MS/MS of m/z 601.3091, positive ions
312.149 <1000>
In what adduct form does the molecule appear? [2M+Na]+
Formula: C16H20FN3O
Ion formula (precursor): C32H40F2N6NaO2+
MS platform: Bruker timsTOF Pro 2
Collision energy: 40 eV
CCS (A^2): 247.1
